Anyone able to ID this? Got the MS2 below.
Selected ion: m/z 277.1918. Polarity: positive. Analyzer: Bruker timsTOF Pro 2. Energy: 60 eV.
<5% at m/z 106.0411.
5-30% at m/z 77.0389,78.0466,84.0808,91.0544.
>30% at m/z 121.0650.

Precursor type [M+H]+; M(neutral) = 277.1918 - 1.0073 = 276.1845 Da.
Of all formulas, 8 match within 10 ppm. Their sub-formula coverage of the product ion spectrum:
C16H24N2O2 +2.7 ppm, 100%
C11H25ClN6 +5.8 ppm, 70%
C9H21FN8O +8.3 ppm, 20%
The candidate C16H24N2O2 wins on explained fragment intensity; error +2.7 ppm, RDBE 6.
Which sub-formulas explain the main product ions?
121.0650 C8H9O+, loss of C8H16N2O; methoxybenzyl
106.0411 C7H6O+, loss of C9H19N2O
91.0544 C7H7+, loss of C9H18N2O2; benzyl/tropylium
84.0808 C5H10N+, loss of C11H15NO2; tetrahydropyridinium (piperidine type)
78.0466 C6H6+, loss of C10H19N2O2
77.0389 C6H5+, loss of C10H20N2O2; phenyl
Bond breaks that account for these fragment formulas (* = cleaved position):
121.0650 *Cc1ccc(OC)cc1
106.0411 *c1ccc(OC)cc1
91.0544 *Cc1ccc(*)cc1
84.0808 *C1CCNCC1
The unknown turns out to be 3-(4-methoxyphenyl)-N-methyl-N-(piperidin-4-yl)propanamide; its formula is C16H24N2O2 and its SMILES is COc1ccc(CCC(=O)N(C)C2CCNCC2)cc1.
